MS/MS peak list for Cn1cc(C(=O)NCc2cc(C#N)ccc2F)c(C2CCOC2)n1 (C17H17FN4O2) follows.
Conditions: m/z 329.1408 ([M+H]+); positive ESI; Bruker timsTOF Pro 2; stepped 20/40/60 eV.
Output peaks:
strong (>30%): 133.0769 134.0409 151.0875 179.0824
medium (5-30%): 92.0501 95.0611 123.0560 123.0927
